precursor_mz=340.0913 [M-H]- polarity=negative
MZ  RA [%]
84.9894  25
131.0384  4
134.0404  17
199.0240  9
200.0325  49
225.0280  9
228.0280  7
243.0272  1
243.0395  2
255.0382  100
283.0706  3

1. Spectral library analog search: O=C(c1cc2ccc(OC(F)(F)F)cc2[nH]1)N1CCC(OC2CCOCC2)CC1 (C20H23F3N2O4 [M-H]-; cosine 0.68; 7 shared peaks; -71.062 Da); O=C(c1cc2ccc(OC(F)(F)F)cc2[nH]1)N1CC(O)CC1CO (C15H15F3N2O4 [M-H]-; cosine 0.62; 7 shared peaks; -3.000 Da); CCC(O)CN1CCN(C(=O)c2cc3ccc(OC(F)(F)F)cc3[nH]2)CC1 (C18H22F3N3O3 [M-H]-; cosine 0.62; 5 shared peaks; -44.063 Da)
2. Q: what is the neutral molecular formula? C15H14F3N3O3
3. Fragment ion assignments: 255.0382 C11H6F3N2O2-; 200.0325 C9H5F3NO-; 84.9894 CF3O-
4. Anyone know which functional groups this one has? amide; benzene ring; indole; trifluoromethyl
5. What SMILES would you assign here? CNC(=O)C1CN(C(=O)c2cc3ccc(OC(F)(F)F)cc3[nH]2)C1
6. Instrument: Bruker timsTOF Pro 2
7. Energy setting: 40 eV
8. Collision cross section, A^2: 184.4
